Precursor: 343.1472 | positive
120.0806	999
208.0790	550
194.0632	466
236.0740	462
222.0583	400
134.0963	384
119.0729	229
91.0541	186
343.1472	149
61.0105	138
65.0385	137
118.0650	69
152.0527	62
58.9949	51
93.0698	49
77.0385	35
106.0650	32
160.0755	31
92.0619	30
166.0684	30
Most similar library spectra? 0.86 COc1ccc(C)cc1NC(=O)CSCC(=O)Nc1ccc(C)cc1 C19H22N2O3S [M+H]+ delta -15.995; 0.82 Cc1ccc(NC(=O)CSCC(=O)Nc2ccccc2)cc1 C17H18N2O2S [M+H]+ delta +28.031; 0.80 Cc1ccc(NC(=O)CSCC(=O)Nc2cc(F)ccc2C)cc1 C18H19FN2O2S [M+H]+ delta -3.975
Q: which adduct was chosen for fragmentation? [M+H]+
Neutral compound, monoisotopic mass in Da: 342.1402
Anyone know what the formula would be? C19H22N2O2S
Assigned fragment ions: 236.0740 C12H14NO2S+; 222.0583 C11H12NO2S+; 208.0790 C11H14NOS+; 194.0632 C10H12NOS+; 134.0963 C9H12N+; 120.0806 C8H10N+; 119.0729 C8H9N+; 91.0541 C7H7+
Any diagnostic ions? 91.0541 = benzyl/tropylium
2D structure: O=C(CSCC(=O)Nc1ccc(C)cc1)Nc1ccccc1CC
Instrument: Orbitrap ID-X, MSn scans merged into one pseudo-MS2
CE: stepped or merged NCE 15/20/40/60
